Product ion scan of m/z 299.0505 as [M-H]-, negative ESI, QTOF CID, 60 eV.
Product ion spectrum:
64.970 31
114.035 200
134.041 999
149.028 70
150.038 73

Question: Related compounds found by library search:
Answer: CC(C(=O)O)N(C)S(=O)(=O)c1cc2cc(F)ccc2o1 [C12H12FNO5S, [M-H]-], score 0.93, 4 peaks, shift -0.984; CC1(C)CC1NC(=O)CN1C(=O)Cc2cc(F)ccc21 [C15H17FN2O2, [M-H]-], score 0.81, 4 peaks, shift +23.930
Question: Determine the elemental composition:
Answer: C12H13FN2O4S
Question: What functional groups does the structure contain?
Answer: carboxylic acid; nitrile; sulfonamide; benzene ring; aryl fluoride
Question: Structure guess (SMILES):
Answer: Cc1cc(F)cc(C#N)c1S(=O)(=O)N(C)C(C)C(=O)O
